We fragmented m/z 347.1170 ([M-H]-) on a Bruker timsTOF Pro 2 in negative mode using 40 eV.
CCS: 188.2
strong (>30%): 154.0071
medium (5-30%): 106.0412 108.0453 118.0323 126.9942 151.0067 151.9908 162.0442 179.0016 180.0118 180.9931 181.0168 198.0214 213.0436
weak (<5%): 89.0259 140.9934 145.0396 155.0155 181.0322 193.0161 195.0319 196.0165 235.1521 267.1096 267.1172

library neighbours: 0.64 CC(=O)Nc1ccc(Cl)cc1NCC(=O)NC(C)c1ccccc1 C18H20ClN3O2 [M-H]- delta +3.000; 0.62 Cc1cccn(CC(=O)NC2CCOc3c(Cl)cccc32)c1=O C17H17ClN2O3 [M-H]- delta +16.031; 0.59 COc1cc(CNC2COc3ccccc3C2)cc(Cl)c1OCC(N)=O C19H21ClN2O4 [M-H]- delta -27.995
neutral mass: 348.1241
formula: C18H21ClN2O3
fragments: 181.0168 C8H6ClN2O-, 154.0071 C7H5ClNO-, 151.0067 C7H4ClN2-
smiles: COc1ccc(CCNC(=O)CNc2cc(Cl)ccc2OC)cc1
